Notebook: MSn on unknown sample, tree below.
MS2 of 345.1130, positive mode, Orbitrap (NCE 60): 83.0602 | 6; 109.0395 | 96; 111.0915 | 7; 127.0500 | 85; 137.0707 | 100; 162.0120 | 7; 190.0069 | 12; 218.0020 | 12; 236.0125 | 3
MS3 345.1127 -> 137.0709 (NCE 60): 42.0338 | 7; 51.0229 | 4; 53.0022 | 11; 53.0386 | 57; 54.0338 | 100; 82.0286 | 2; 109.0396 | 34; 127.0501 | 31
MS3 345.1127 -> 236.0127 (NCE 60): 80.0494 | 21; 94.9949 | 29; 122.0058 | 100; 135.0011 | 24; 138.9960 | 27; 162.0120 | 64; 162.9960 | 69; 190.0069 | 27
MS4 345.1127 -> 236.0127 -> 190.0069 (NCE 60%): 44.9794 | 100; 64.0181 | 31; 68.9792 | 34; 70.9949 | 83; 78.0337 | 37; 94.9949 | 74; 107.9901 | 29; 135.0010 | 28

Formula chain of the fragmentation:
C15H17N6O2S+ -(C8H8N4OS)-> C7H9N2O+
{"adduct": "[M+H]+", "formula": "C15H16N6O2S", "smiles": "C(=O)(Nc1nc(-c2c[nH]c(C(N)=O)c2)cs1)c1cc(C)nn1CC"}
